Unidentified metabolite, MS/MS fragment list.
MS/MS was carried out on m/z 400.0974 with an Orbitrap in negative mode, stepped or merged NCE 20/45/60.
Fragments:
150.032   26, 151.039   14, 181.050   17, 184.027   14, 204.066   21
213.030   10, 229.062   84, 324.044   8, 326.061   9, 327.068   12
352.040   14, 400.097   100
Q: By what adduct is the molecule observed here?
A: [M-H]-
Q: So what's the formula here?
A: C19H19N3O5S
Q: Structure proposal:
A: COC(=O)c1ccc(S(=O)(=O)Nc2cc(C)nn2-c2ccccc2)cc1OC
